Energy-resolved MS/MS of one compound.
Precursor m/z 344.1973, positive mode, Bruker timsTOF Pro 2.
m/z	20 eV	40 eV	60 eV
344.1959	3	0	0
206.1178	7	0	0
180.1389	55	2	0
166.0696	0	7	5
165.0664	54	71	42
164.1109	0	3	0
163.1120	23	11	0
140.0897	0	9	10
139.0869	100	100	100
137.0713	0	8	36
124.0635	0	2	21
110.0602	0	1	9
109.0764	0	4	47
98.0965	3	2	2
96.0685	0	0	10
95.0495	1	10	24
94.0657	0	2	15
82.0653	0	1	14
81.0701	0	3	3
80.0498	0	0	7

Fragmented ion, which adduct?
[M+H]+
Top-ranked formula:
C19H25N3O3
Deduced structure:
c1(C)ccn(C)c(=O)c1NC(=O)N1CCC(C)CC1c1ccc(C)o1
